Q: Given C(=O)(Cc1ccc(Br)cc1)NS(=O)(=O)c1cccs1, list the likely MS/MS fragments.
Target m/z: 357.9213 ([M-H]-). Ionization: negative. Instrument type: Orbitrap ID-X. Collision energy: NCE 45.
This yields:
mz:41.9981 int:25 "CNO-";
mz:77.9650 int:23 "NO2S-";
mz:78.9183 int:100 "Br-";
mz:82.9956 int:10 "C4H3S-";
mz:146.9574 int:4 "C4H3O2S2-";
mz:161.9681 int:99 "C4H4NO2S2-";
mz:168.9651 int:3 "C7H6Br-";
mz:187.9476 int:3 "C5H2NO3S2-";
mz:357.9208 int:4 "C12H9BrNO3S2-"
